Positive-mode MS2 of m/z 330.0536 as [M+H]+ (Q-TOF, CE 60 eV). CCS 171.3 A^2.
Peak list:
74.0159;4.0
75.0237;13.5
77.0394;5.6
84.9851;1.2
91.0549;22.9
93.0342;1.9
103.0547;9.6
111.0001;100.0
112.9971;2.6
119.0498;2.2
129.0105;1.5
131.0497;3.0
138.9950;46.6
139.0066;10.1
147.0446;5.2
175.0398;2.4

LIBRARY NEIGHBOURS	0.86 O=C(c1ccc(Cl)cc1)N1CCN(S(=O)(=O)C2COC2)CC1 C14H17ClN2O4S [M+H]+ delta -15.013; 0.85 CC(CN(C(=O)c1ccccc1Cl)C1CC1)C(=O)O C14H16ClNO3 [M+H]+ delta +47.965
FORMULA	C17H12ClNO4
FRAGMENTS	138.9950 C7H4ClO+, 111.0001 C6H4Cl+, 91.0549 C7H7+
SMILES	O=C(NCc1c(C(=O)O)oc2ccccc12)c1ccccc1Cl
NAME	3-{[(2-chlorophenyl)formamido]methyl}-1-benzofuran-2-carboxylic acid
